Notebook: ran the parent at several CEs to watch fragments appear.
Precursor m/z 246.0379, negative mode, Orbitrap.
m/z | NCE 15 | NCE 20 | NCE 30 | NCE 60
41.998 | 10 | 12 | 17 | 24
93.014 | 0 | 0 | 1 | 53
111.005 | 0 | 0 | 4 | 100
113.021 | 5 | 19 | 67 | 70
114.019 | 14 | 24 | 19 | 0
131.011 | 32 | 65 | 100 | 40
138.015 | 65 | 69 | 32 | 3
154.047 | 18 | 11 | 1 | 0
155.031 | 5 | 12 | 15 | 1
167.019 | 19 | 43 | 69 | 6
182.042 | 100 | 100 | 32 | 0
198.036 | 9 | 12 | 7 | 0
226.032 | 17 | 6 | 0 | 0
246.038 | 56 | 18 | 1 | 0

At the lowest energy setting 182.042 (C9H6F2NO-) is the base peak; at the highest, 111.005 (C6HF2-) is.
Selected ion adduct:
[M-H]-
Propose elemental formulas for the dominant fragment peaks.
226.032 C10H6F2NO3-; 198.036 C9H6F2NO2-; 182.042 C9H6F2NO-; 167.019 C8H3F2NO-; 154.047 C8H6F2N-; 138.015 C7H2F2N-; 131.011 C6H2F3-; 114.019 C4H4NO3-
What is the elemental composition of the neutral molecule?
C10H8F3NO3
Structure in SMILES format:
CC(NC(=O)c1ccc(F)c(F)c1F)C(=O)O
